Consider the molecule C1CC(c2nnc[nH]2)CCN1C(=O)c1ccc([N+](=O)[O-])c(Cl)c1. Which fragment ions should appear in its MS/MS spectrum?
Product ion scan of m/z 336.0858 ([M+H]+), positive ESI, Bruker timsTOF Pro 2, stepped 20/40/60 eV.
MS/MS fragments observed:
big peaks (above 30% of base peak): m/z 183.980; 336.086
mid-size peaks (5-30%): m/z 97.992; 109.992; 125.987; 137.987; 153.982
small peaks (below 5%): m/z 119.013
CCS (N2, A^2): 181.1
